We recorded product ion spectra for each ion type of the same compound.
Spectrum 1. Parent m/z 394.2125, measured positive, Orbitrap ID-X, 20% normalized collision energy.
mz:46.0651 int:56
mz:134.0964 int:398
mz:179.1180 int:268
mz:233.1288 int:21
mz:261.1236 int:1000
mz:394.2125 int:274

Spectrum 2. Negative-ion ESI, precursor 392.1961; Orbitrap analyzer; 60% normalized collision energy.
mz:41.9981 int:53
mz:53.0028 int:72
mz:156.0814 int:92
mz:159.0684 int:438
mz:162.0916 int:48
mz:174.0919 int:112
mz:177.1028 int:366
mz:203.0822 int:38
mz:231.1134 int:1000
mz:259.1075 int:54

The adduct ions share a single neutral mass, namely 393.2052 from 394.2125 as [M+H]+, 393.2034 from 392.1961 as [M-H]-.
1. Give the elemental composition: C23H27N3O3
2. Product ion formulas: from the [M+H]+ precursor, 261.1236 C14H17N2O3+; 179.1180 C10H15N2O+; 134.0964 C9H12N+; 46.0651 C2H8N+
3. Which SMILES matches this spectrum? CCc1ccccc1N1CC(C(=O)Nc2ccc(CC(=O)N(C)C)cc2)CC1=O
